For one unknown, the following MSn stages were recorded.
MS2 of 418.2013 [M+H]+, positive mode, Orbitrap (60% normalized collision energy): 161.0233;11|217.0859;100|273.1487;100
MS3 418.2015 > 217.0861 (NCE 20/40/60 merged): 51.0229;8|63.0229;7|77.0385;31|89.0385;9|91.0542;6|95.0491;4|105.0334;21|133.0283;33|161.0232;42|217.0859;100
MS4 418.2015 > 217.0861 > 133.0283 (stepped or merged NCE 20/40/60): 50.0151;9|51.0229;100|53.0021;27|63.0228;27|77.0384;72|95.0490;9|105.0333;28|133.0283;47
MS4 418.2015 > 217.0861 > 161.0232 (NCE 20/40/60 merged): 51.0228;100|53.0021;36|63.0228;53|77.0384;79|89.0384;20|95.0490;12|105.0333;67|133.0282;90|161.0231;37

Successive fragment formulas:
C26H28NO4+ -(C13H15NO)-> C13H13O3+ -(C4H8)-> C9H5O3+
Question: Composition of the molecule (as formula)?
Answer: C26H27NO4
Question: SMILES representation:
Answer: CC1(C)CC(=O)C2=C(C1)OC1=C(C(=O)CC(C)(C)C1)C2c1cc2ccccc2[nH]c1=O
